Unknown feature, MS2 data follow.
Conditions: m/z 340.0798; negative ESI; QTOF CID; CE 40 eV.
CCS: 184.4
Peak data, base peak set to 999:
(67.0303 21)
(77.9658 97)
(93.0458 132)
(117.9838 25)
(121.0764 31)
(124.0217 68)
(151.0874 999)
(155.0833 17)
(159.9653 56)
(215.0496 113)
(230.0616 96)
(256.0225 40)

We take [M-H]-, so the intact neutral weighs 340.0798 + 1.0073 = 341.0871 Da.
There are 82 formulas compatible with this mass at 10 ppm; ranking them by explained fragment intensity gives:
C12H19ClF2N3O2P -0.2 ppm, 100%
C14H19N3O3S2 +0.9 ppm, 100%
C11H15ClF3N5O2 +1.3 ppm, 100%
C11H17F2N3O5S +4.0 ppm, 100%
C11H20FN3O4S2 -2.5 ppm, 98%
Equal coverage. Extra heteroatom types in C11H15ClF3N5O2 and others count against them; C14H19N3O3S2 stands (+0.9 ppm, RDBE 7).
Reading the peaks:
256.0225 C9H10N3O2S2-, loss of C5H8O
230.0616 C8H12N3O3S-, loss of C6H6S
215.0496 C8H11N2O3S-, loss of C6H7NS
151.0874 C8H11N2O-, loss of C6H7NO2S2
124.0217 C6H6NS-, loss of C8H12N2O3S
93.0458 C5H5N2-, loss of C9H13NO3S2
77.9658 NO2S-, loss of C14H18N2OS
Each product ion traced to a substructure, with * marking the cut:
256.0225 *n1cc(S(=O)(=O)NCCc2ccsc2)cn1
230.0616 *NS(=O)(=O)c1cnn(C2CCOCC2)c1
215.0496 *S(=O)(=O)c1cnn(C2CCOCC2)c1
151.0874 *c1cnn(C2CCOCC2)c1
Our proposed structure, O=S(=O)(NCCc1ccsc1)c1cnn(C2CCOCC2)c1, matches the formula C14H19N3O3S2.
